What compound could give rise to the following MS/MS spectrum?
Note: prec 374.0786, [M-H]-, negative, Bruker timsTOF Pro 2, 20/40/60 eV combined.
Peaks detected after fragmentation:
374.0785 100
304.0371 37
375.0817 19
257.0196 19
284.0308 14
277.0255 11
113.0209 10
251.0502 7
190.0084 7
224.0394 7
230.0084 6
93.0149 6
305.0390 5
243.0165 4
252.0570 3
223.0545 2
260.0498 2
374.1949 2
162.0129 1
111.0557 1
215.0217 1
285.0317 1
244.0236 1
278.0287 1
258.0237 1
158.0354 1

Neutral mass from [M-H]-: 374.0786 + 1.0073 = 375.0859 Da.
Of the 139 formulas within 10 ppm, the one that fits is C18H15F2N3O2S (+1.5 ppm, RDBE 12).
Main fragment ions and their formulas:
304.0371 C14H8F2N3OS-, loss of C4H6O
190.0084 C8H4N3OS-, loss of C10H10F2O
113.0209 C6H3F2-, loss of C12H11N3O2S
93.0149 C6H2F-, loss of C12H12FN3O2S
Portions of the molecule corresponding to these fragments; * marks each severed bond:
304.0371 *Nc1nc2ccc(NC(=O)c3c(F)cccc3F)cc2s1
113.0209 *c1c(F)cccc1F
Candidate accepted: CCCC(=O)Nc1nc2ccc(NC(=O)c3c(F)cccc3F)cc2s1, C18H15F2N3O2S.
